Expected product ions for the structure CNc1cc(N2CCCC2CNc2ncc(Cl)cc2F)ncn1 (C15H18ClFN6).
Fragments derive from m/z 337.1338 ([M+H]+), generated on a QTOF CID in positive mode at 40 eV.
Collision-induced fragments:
strong (>30%): 137.0825 [C6H9N4+] 191.1296 [C10H15N4+]
medium (5-30%): 163.0983 [C8H11N4+]
weak (<5%): 81.0455 [C4H5N2+] 149.0828 [C7H9N4+] 150.0902 [C7H10N4+] 159.0123 [C6H5ClFN2+] 185.0279 [C8H7ClFN2+] 213.0597 [C10H11ClFN2+]
CCS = 175.5
